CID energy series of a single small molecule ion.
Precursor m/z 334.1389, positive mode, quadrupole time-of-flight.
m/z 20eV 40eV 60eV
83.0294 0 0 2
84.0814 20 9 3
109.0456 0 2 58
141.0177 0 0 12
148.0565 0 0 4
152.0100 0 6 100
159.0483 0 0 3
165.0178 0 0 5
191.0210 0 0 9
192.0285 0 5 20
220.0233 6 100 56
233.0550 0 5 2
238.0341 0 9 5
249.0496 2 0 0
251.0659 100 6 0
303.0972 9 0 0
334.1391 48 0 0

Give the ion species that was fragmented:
[M+H]+
Write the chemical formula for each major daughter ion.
251.0659 C12H12FN2OS+, 220.0233 C11H7FNOS+, 192.0285 C10H7FNS+, 109.0456 C7H6F+, 84.0814 C5H10N+
Which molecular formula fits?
C17H20FN3OS
Report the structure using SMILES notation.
CNC1CCN(C(=O)c2csc(Cc3ccccc3F)n2)CC1
What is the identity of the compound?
1-{2-[(2-fluorophenyl)methyl]-1,3-thiazole-4-carbonyl}-N-methylpiperidin-4-amine
